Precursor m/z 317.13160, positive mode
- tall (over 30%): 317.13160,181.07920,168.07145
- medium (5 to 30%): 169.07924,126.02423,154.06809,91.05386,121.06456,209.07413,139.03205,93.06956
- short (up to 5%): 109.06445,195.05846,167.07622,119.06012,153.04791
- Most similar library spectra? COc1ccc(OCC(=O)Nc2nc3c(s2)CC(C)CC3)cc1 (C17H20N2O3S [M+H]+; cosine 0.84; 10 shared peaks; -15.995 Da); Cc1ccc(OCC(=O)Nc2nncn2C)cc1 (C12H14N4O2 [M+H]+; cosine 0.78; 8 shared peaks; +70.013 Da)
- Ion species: [M+H]+
- Which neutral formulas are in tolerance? C17H20N2O2S (-0.7 ppm), C15H22FO4P (+1.1 ppm), C10H17FN8OS (+4.2 ppm), C14H21FN2O3S (-4.3 ppm), C18H21O3P (+4.7 ppm); 25 CHNOPSFCl formulas within 5 ppm
- Provide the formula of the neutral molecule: C17H20N2O2S
- Candidate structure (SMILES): Cc1cccc(OCC(=O)Nc2nc3c(s2)CCC(C)C3)c1
- MS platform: Orbitrap ID-X
- CE: NCE 20/45/60 merged
